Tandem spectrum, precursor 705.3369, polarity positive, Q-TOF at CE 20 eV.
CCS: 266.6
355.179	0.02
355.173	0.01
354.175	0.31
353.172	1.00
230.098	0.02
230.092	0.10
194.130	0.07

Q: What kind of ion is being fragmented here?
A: [2M+H]+
Q: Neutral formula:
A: C18H20N6O2
Q: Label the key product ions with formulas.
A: 353.172 C18H21N6O2+; 230.092 C12H12N3O2+; 194.130 C10H16N3O+
Q: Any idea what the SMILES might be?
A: c1ccc2[nH]c(NC(=O)C3CCC(=O)N(C)C3c3ccnn3C)nc2c1
